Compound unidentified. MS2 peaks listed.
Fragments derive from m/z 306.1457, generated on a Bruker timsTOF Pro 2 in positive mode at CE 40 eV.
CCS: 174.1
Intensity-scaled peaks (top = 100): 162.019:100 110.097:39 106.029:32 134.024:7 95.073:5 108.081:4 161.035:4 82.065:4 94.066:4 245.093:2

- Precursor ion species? [M+H]+
- What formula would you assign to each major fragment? 162.019 C8H4NO3+; 161.035 C8H5N2O2+; 134.024 C7H4NO2+; 110.097 C7H12N+; 108.081 C7H10N+; 106.029 C6H4NO+; 95.073 C6H9N+; 82.065 C5H8N+
- Write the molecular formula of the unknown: C15H19N3O4
- List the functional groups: amide; alcohol; tertiary amine; piperidine; furan
- Connectivity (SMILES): C1(O)(CNC(=O)c2ncoc2-c2ccco2)CCN(C)CC1
